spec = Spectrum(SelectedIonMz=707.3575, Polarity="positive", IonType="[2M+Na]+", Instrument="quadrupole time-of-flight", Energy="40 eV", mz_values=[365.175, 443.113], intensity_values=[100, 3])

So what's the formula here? C19H23FN4O.
